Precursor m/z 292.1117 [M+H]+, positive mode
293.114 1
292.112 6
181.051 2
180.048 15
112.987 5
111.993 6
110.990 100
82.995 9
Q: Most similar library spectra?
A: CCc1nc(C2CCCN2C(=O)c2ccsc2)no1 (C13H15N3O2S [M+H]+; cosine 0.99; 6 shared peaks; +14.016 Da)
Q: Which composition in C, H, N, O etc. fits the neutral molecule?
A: C14H17N3O2S
Q: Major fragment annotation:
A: 180.048 C9H10NOS+, 110.990 C5H3OS+, 82.995 C4H3S+
Q: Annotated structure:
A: CC(C)c1nc(C2CCCN2C(=O)c2ccsc2)no1
Q: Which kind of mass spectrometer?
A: Bruker timsTOF Pro 2
Q: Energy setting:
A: 20/40/60 eV combined
Q: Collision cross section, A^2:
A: 164.8
